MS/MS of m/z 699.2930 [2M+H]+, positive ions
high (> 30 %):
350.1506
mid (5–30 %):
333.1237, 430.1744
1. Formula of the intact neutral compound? C20H19N3O3
2. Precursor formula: C40H39N6O6+
3. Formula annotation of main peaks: 350.1506 C20H20N3O3+, 333.1237 C20H17N2O3+
4. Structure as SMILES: Cc1ncoc1C(=O)N(Cc1ccccc1)Cc1cccc(C(N)=O)c1
5. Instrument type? Bruker timsTOF Pro 2
6. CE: 20 eV
7. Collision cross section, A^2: 262.0
